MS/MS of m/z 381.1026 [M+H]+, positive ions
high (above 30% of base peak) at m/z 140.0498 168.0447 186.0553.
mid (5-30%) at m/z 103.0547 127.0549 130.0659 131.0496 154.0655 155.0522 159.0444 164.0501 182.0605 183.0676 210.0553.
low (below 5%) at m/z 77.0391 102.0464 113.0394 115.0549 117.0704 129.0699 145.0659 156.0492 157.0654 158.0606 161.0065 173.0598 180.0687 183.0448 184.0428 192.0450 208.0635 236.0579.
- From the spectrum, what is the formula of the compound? C19H16N4O3S
- What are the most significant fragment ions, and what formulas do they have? 208.0635 C13H8N2O+; 159.0444 C10H7O2+; 158.0606 C10H8NO+; 131.0496 C9H7O+; 130.0659 C9H8N+; 117.0704 C9H9+; 115.0549 C9H7+; 103.0547 C8H7+
- Diagnostic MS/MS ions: 77.0391 = phenyl
- In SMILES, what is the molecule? Cc1noc(C)c1NC(=O)c1oc2ccccc2c1CSc1ncccn1
- Instrument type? Bruker timsTOF Pro 2
- Collision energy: 60 eV
- Collision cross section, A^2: 191.5
